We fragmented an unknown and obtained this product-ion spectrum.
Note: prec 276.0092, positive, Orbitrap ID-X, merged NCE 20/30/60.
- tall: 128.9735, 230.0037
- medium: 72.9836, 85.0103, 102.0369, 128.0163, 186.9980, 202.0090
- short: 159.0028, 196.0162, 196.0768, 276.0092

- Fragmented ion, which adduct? [M+H]+
- Give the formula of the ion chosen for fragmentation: C10H11ClNO4S+
- For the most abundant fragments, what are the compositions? 230.0037 C9H9ClNO2S+, 128.9735 C5H2ClO2+, 128.0163 C5H6NOS+, 85.0103 C4H5S+, 72.9836 C3H2Cl+
- Top-ranked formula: C10H10ClNO4S
- Structure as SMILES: O=C(NC1(C(=O)O)CCSC1)c1ccc(Cl)o1
